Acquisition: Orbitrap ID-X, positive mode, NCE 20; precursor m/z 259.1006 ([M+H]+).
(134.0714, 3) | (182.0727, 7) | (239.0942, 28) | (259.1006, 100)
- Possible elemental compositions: C11H16FN2O2P (-0.1 ppm), C10H12F2N4O2 (+1.9 ppm), C10H20F2OS2 (+3.7 ppm); 11 CHNOPSFCl formulas within 5 ppm
- Formula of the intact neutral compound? C10H12F2N4O2
- Note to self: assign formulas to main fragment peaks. 239.0942 C10H12FN4O2+, 182.0727 C8H9FN3O+
- In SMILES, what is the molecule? c1(=O)c(C#N)c(NCC(C)(F)F)n(C)c(=O)n1C
